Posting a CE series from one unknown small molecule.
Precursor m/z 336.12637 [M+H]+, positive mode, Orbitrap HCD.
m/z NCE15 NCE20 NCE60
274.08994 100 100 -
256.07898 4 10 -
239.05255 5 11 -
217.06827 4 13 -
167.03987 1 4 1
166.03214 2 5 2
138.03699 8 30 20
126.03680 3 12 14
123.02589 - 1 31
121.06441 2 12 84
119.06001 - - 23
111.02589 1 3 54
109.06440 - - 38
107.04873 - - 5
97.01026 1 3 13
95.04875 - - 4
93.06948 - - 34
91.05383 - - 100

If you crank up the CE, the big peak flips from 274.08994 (C15H16NO2S+) to 91.05383 (C7H7+).
Question: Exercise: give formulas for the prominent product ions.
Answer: 274.08994 C15H16NO2S+; 138.03699 C7H8NS+; 126.03680 C6H8NS+; 123.02589 C7H7S+; 121.06441 C8H9O+; 111.02589 C6H7S+; 109.06440 C7H9O+; 97.01026 C5H5S+
Question: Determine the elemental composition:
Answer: C17H21NO4S
Question: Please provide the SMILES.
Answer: Cc1ccccc1OCC(=O)NCC(OCCO)c1ccsc1
